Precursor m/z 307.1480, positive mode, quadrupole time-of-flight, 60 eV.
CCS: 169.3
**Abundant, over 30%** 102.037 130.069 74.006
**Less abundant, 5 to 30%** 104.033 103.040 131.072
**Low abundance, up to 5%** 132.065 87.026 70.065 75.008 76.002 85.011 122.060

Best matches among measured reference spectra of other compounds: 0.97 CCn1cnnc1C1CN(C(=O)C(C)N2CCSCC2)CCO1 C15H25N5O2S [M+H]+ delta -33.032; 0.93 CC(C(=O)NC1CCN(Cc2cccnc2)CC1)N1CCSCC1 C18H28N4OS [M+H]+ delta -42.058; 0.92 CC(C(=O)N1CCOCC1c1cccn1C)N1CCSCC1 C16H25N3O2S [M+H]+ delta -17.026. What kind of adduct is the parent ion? [M+H]+. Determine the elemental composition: C16H22N2O2S. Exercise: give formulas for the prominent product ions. 130.069 C6H12NS+, 102.037 C4H8NS+, 87.026 C4H7S+, 74.006 C2H4NS+. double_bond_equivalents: 7. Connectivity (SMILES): CC(C(=O)N1CCCc2cccc(O)c21)N1CCSCC1.
